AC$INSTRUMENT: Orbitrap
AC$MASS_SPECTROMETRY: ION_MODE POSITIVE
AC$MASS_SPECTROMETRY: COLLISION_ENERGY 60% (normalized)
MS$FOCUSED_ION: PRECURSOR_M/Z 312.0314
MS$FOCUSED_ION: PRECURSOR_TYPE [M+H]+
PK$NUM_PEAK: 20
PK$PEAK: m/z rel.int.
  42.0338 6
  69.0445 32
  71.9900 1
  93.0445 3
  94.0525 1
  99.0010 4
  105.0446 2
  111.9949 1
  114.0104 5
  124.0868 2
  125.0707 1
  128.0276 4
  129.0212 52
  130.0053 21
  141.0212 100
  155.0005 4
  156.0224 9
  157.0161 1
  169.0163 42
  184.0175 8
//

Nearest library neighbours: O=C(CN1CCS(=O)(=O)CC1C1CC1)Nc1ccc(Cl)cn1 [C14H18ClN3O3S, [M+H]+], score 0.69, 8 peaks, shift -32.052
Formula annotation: C11H10ClN5O2S
Structure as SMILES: C(Sc1nc(=O)c(C)n[nH]1)C(=O)Nc1ccc(Cl)cn1
